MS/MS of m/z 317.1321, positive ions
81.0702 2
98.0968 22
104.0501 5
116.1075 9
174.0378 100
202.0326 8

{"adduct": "[M+H]+", "formula": "C17H20N2O2S", "groups": "amide, alcohol, benzene ring, thiazole", "smiles": "O=C(Cc1csc(-c2ccccc2)n1)N1CCCC(O)CC1", "instrument": "Bruker timsTOF Pro 2", "collision_energy": "40 eV", "ccs": "175.8"}
